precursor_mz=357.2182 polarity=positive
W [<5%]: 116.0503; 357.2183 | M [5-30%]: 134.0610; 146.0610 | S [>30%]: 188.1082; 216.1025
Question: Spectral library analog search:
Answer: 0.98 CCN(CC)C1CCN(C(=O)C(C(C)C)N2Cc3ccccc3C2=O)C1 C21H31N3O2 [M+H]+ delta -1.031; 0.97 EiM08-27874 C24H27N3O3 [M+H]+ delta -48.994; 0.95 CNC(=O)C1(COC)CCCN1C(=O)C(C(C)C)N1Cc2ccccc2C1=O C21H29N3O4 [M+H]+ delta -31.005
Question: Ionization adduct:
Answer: [M+H]+
Question: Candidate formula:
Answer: C21H28N2O3
Question: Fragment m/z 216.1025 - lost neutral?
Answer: C8H15NO
Question: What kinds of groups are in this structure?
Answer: amide, lactam, alcohol, benzene ring, pyrrolidine
Question: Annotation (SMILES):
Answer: CC(C)C(C(=O)N1CCC(O)C12CCCC2)N1Cc2ccccc2C1=O
Question: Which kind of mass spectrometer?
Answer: Bruker timsTOF Pro 2
Question: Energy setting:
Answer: stepped 20/40/60 eV
Question: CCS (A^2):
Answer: 186.0
